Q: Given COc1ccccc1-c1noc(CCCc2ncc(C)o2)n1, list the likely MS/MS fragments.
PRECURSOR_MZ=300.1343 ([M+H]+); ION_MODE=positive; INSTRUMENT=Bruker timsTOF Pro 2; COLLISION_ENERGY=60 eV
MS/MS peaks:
+++ >30% | 96.0448 [C5H6NO+], 110.0604 [C6H8NO+], 124.0760 [C7H10NO+]
++ 5-30% | 68.0503 [C4H6N+], 69.0341, 77.0390 [C6H5+], 79.0549 [C6H7+], 80.0501 [C5H6N+], 81.0578 [C5H7N+], 82.0657 [C5H8N+], 94.0658 [C6H8N+], 96.0814 [C6H10N+]
+ <5% | 98.0601 [C5H8NO+], 106.0658 [C7H8N+], 122.0603 [C7H8NO+], 134.0478 [C7H6N2O+]
CCS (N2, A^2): 167.5
